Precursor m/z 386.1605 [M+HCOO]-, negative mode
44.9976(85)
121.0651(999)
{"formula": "C20H23NO4", "smiles": "COC(=O)c1cccc(NC(=O)CCCOc2ccc(C)cc2C)c1", "instrument": "Orbitrap ID-X", "collision_energy": "NCE 60"}
